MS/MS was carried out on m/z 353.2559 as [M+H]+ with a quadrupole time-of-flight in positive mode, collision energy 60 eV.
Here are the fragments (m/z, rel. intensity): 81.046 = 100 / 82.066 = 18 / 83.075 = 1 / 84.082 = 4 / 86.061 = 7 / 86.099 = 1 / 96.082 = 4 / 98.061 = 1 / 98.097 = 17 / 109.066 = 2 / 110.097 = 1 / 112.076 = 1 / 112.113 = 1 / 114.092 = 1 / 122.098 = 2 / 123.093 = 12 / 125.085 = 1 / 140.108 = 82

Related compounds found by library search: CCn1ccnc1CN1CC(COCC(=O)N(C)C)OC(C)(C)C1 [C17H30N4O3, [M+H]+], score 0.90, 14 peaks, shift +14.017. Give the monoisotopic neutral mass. 352.2474. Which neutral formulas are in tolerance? C16H37N2O4P (-1.3 ppm), C18H32N4O3 (+3.4 ppm), C12H33N8O2P (+6.3 ppm), C15H34ClFN6 (-8.9 ppm); 17 CHNOPSFCl formulas within 10 ppm. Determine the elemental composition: C18H32N4O3. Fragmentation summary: 140.108 C8H14NO+; 123.093 C7H11N2+; 98.097 C6H12N+; 82.066 C5H8N+; 81.046 C4H5N2+. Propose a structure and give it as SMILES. CC(C)n1ccnc1CN1CC(COCC(=O)N(C)C)OC(C)(C)C1. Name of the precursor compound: 2-[(6,6-dimethyl-4-{[1-(propan-2-yl)-1H-imidazol-2-yl]methyl}morpholin-2-yl)methoxy]-N,N-dimethylacetamide.
